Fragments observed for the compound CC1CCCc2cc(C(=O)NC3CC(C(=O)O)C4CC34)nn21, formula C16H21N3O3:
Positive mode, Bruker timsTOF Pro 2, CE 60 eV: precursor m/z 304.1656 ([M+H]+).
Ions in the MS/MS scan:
65.0385 <35> (C5H5+)
77.0386 <306> (C6H5+)
79.0180 <119> (C5H3O+)
79.0543 <315> (C6H7+)
80.0368 <21> (C4H4N2+)
91.0544 <148> (C7H7+)
105.0703 <34>
108.0326 <64> (C5H4N2O+)
163.0873 <1000> (C9H11N2O+)
